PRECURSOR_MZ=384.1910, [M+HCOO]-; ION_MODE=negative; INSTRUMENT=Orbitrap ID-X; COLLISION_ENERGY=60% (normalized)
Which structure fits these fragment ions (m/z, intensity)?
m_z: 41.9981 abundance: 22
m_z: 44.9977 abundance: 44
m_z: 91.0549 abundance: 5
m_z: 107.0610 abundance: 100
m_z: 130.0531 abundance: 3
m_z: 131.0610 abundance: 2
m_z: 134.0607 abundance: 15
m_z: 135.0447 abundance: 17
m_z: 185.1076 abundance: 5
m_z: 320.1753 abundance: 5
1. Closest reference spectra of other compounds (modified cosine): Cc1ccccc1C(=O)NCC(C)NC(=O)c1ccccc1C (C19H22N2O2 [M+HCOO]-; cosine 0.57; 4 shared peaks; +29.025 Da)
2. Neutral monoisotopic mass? 339.1947
3. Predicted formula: C20H25N3O2
4. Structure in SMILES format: Cc1ccc(C(=O)NCCCCCC(=O)Nc2ccccc2N)cc1
